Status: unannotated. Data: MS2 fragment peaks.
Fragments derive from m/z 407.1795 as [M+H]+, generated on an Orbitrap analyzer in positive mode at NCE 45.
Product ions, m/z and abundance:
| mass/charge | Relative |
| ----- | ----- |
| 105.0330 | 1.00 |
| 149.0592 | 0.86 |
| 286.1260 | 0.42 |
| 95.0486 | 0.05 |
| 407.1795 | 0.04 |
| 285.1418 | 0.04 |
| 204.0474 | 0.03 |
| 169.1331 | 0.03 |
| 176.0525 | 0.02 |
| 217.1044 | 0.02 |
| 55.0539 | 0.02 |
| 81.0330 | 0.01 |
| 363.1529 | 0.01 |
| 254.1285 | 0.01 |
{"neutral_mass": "406.1715", "precursor_ion": "C24H27N2O2S+", "fragments": "286.1260 C17H20NOS+, 285.1418 C17H21N2S+, 105.0330 C7H5O+", "diagnostic_ions": "105.0330 = benzoyl", "formula": "C24H26N2O2S", "rdbe": "13", "groups": "alcohol, benzene ring, thiazole", "smiles": "O=C(N=c1scc(-c2ccc(C3CCCCC3)cc2)n1CCO)c1ccccc1"}
